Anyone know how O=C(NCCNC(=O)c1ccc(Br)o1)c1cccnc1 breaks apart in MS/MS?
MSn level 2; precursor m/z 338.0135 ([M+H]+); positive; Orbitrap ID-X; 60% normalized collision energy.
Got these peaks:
# Ion m/z  norm. int. %  Ion
44.0495  2  C2H6N+
51.0230  4  C4H3+
78.0337  67  C5H4N+
96.0443  10  C5H6NO+
106.0287  100  C6H4NO+
108.0682  3  C6H8N2+
116.9334  3  C3H2Br+
148.0869  3  C8H10N3+
149.0709  19  C8H9N2O+
172.9233  68  C5H2BrO2+
214.9816  10  C7H8BrN2O+
215.9656  13  C7H7BrNO2+
